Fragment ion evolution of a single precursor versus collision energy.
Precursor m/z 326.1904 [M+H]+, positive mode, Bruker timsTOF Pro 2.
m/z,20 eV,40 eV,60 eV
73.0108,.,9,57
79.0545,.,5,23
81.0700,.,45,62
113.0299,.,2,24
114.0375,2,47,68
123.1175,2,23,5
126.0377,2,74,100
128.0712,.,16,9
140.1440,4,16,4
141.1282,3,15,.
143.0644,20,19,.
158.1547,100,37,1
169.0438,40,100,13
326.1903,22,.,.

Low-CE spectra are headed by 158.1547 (C9H20NO+); high-CE spectra are headed by 126.0377 (C6H8NS+).
1. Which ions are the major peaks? 169.0438 C7H9N2OS+, 158.1547 C9H20NO+, 143.0644 C6H11N2S+, 141.1282 C9H17O+, 140.1440 C9H18N+, 128.0712 C6H10NO2+, 126.0377 C6H8NS+, 123.1175 C9H15+
2. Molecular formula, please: C16H27N3O2S
3. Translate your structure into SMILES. Cc1cnc(CCNC(=O)N2CCCC2(CO)CC(C)C)s1
4. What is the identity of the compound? 2-(hydroxymethyl)-N-[2-(5-methyl-1,3-thiazol-2-yl)ethyl]-2-(2-methylpropyl)pyrrolidine-1-carboxamide
